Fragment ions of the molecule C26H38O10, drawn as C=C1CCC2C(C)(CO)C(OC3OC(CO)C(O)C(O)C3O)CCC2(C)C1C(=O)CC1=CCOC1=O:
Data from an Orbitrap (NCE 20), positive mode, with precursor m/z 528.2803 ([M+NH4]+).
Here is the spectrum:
    m=173.132 h=0.36 "C13H17+"
    m=191.143 h=0.38 "C13H19O+"
    m=255.138 h=0.18 "C17H19O2+"
    m=273.149 h=1.00 "C17H21O3+"
    m=295.170 h=0.25 "C20H23O2+"
    m=313.180 h=0.90 "C20H25O3+"
    m=331.191 h=0.76 "C20H27O4+"
    m=349.201 h=0.29 "C20H29O5+"
